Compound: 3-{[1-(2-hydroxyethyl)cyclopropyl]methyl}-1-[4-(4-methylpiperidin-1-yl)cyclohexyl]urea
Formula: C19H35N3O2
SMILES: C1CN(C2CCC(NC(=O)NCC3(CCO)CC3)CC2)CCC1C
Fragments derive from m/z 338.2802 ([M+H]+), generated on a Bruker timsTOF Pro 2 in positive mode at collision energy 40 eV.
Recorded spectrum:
Large: 223.1812
Medium: 197.2023 180.1757 100.1128 98.0971 81.0708
Small: 141.1030 99.0814
CCS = 184.4
